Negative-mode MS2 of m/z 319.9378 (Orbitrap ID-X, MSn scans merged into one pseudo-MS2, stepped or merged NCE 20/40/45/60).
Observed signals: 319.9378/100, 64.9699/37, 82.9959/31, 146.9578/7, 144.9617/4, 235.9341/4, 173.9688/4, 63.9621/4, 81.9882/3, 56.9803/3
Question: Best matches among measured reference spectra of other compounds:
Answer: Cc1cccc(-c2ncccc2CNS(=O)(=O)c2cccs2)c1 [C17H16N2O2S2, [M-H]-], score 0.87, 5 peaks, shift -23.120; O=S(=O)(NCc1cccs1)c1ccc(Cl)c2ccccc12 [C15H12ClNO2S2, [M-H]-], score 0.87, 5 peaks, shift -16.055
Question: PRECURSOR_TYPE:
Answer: [M-H]-
Question: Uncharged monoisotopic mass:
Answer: 320.9452
Question: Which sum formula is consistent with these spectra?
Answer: C11H9Cl2NO2S2
Question: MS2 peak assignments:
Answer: 235.9341 C7H4Cl2NO2S-; 146.9578 C4H3O2S2-; 144.9617 C6H3Cl2-; 82.9959 C4H3S-; 64.9699 HO2S-
Question: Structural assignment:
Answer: S(=O)(=O)(NCc1ccc(Cl)cc1Cl)c1cccs1
